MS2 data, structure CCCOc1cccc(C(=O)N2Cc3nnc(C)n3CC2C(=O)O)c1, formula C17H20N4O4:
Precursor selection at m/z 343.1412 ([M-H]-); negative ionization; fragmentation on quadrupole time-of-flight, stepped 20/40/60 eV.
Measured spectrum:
m/e  Abundance  Ion
92.0268  0.081  C4H2N3-
135.0815  0.063  C9H11O-
160.0406  0.212  C9H6NO2-
177.0924  0.056  C11H13O2-
204.1029  1.000  C12H14NO2-
299.1518  0.242  C16H19N4O2-
343.1425  0.052  C17H19N4O4-
Collision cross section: 182.8
